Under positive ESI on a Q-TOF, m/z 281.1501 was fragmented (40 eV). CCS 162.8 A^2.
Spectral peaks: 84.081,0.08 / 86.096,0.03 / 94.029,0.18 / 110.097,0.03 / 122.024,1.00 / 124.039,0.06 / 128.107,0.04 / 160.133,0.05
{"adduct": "[M+H]+", "formula": "C14H20N2O4", "smiles": "c1nc(O)ccc1C(=O)N1CC(COC)OC(C)(C)C1"}
